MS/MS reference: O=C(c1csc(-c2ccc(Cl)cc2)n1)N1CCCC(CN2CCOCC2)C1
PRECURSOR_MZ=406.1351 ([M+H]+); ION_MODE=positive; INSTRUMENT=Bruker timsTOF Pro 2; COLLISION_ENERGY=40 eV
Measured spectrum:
{"productMz": [100.076,193.983,221.978,239.989,251.004,265.020,319.067,406.136], "rel": [29,2,100,12,3,6,34,18]}
